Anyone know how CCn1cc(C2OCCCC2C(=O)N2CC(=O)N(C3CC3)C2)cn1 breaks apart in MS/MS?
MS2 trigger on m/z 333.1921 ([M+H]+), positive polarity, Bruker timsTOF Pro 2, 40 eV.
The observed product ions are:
81.0462:16 [C4H5N2+]
93.0579:6 [C6H7N+]
95.0248:12 [C4H3N2O+]
97.0768:8 [C5H9N2+]
107.0612:9 [C6H7N2+]
108.0818:16 [C7H10N+]
109.0770:100 [C6H9N2+]
119.0611:6 [C7H7N2+]
123.0565:51 [C6H7N2O+]
125.0717:9 [C6H9N2O+]
133.0770:7 [C8H9N2+]
135.0927:68 [C8H11N2+]
147.0928:23 [C9H11N2+]
148.1001:14 [C9H12N2+]
161.1081:13 [C10H13N2+]
163.1242:78 [C10H15N2+]
179.0826:27 [C9H11N2O2+]
179.1197:7 [C10H15N2O+]
207.1140:25 [C11H15N2O2+]
236.1405:17 [C12H18N3O2+]
